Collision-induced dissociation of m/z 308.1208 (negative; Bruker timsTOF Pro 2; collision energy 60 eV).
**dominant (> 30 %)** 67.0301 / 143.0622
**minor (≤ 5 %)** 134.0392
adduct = [M-H]-
formula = C18H16FN3O
smiles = Cc1cc(CNC(=O)c2ccc(-n3ccnc3)cc2)ccc1F
